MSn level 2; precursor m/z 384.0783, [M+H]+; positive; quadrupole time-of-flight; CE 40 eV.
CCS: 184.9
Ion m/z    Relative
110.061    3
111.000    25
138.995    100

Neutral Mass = 383.0707
Formula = C16H18ClN3O4S
Fragments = 138.995 C7H4ClO+, 111.000 C6H4Cl+, 110.061 C6H8NO+
Smiles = CCc1cc(CNS(=O)(=O)C2CN(C(=O)c3cccc(Cl)c3)C2)on1
